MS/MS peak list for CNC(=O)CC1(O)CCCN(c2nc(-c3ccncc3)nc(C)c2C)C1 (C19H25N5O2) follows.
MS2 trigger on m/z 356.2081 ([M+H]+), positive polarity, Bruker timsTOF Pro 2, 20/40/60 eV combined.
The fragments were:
138.0918|124 C8H12NO+ / 201.1139|104 C11H13N4+ / 213.1140|315 C12H13N4+ / 227.1295|84 C13H15N4+ / 279.1610|164 C17H19N4+ / 283.1561|664 C16H19N4O+ / 338.1984|319 C19H24N5O+ / 356.2092|1000 C19H26N5O2+
